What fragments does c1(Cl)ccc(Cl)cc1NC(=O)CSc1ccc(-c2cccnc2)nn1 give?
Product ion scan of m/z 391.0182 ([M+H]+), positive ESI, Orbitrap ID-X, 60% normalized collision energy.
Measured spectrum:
peakList <- data.frame(peak_mz = c(117.0571, 131.0602, 143.0728, 160.0213, 169.0633, 175.0323, 198.0659, 202.0432),
  intensity = c(143, 69, 79, 97, 65, 165, 124, 999))
